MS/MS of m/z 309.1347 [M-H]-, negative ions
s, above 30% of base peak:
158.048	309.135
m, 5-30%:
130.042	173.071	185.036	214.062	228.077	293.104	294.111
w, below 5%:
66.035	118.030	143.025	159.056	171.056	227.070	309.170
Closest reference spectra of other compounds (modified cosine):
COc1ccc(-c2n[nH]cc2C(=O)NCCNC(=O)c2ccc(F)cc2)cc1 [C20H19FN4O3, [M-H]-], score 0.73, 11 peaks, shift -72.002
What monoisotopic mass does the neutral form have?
310.1430
Formulas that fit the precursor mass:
C16H22O6 (+1.1 ppm), C14H24F2O3S (+1.8 ppm), C17H18N4O2 (-3.2 ppm), C10H23FN6S2 (+3.3 ppm); 17 CHNOPSFCl formulas within 5 ppm
Provide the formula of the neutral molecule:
C17H18N4O2
Title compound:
3-(4-methoxyphenyl)-N-[2-(1H-pyrrol-1-yl)ethyl]-1H-pyrazole-4-carboxamide
Proposed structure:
COc1ccc(-c2[nH]ncc2C(=O)NCCn2cccc2)cc1
MS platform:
Orbitrap ID-X
CE:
stepped or merged NCE 20/45/60
